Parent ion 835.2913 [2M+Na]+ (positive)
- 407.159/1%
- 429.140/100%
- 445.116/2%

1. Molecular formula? C21H21F3N2O3
2. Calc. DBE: 11
3. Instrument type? Bruker timsTOF Pro 2
4. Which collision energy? 20/40/60 eV combined
5. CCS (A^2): 264.6
